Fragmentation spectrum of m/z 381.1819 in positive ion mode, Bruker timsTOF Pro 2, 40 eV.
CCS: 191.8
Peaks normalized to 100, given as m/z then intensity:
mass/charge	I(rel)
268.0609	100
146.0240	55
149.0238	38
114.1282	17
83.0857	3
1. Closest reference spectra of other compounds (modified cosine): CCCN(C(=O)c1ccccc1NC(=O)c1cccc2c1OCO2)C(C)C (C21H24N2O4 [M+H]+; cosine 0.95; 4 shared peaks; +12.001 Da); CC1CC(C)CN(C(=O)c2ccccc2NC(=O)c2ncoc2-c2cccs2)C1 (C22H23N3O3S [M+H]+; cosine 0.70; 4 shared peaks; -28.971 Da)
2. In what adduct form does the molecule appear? [M+H]+
3. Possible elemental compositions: C13H26FN6O4P (+2.4 ppm), C22H24N2O4 (+2.7 ppm), C13H29N6O3PS (-3.5 ppm), C17H24F4N2O3 (+6.1 ppm); 82 CHNOPSFCl formulas within 10 ppm
4. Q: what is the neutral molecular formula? C22H24N2O4
5. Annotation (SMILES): CN(C(=O)c1ccccc1NC(=O)c1cccc2c1OCO2)C1CCCCC1
